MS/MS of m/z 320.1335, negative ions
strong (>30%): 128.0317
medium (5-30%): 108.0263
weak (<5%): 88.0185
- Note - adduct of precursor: [M-H]-
- Formulas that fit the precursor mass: C17H21ClFN3 (-0.1 ppm), C15H17F2N5O (+2.1 ppm), C17H23NO3S (+2.8 ppm), C11H24N5O2PS (+6.1 ppm), C9H22ClF2N5O3 (+8.9 ppm); 31 CHNOPSFCl formulas within 10 ppm
- Elemental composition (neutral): C15H17F2N5O
- Give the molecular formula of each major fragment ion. 128.0317 C6H4F2N-
- Proposed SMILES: CCc1nc2n(n1)CCCC2NC(=O)Nc1cccc(F)c1F
- MS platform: Bruker timsTOF Pro 2
- CE: 40 eV
- CCS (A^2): 179.3
